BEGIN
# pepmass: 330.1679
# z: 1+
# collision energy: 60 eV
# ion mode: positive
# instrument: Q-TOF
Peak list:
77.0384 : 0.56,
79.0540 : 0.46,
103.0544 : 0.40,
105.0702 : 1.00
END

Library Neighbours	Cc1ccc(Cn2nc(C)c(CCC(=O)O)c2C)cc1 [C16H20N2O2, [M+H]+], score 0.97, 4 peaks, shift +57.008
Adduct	[M+H]+
Neutral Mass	329.1603
Formula	C17H22F3NO2
Smiles	O=C(COCCc1ccccc1)NC1CCC(C(F)(F)F)CC1
